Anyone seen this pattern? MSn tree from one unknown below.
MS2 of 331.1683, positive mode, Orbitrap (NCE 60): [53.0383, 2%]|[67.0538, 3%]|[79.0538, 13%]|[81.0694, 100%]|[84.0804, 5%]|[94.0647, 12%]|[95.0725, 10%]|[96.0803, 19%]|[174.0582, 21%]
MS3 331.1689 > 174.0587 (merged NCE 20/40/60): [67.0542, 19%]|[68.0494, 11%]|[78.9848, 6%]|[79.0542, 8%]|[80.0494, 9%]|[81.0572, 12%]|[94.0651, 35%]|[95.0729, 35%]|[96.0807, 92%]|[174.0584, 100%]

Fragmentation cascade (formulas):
C15H27N2O4S+ -(C8H15NO2)-> C7H12NO2S+
Adduct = [M+H]+
Formula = C15H26N2O4S
Smiles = COC1(CNC(=O)C2CC=CCC2)CCN(S(C)(=O)=O)CC1
